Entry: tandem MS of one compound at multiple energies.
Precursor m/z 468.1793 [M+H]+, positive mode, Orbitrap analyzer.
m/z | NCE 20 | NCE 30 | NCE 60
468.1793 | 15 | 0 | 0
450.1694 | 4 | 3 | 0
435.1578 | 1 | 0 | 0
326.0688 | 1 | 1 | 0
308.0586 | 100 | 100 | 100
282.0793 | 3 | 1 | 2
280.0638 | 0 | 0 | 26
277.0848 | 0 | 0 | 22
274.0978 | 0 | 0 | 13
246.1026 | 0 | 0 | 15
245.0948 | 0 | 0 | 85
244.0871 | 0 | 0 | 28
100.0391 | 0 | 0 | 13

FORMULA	C24H26ClN5O3
NAME	Citarinostat
SMILES	c1(N(c2ccccc2)c2ccccc2Cl)ncc(C(=O)NCCCCCCC(=O)NO)cn1
